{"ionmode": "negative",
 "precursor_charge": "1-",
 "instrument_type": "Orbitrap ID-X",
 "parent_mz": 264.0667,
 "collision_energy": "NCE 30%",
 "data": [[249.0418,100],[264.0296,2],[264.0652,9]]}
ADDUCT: [M-H]-
NEUTRAL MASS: 265.0739
CANDIDATE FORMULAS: C16H11NO3 (+0.3 ppm), C8H12F5NO3 (+0.9 ppm), C9H17ClN3O2P (-2.7 ppm), C13H12FNO4 (-4.0 ppm); 13 CHNOPSFCl formulas within 5 ppm
FORMULA: C16H11NO3
NP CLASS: Alkaloids > Tyrosine alkaloids > Aporphine alkaloids
SMILES: COc1cc2c3c(cc4ccccc4c3c1O)NC2=O
NAME: Piperolactam A
REPORTED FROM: Piper longum, Houttuynia cordata, Piper sanctum and 18 more
